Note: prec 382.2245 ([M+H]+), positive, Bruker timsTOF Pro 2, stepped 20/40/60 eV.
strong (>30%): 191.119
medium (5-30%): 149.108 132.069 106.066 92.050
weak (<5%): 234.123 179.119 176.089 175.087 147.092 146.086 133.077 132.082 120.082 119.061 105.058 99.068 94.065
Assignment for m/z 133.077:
C8H9N2+
Neutral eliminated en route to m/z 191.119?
C10H13N3O
Which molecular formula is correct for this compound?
C21H27N5O2
Contained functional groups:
aniline nitrogen, urea, pyridine, morpholine
Write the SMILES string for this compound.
n1cc(CNC(=O)N(Cc2ccccn2)C2CC2)ccc1N1CCOC(C)C1
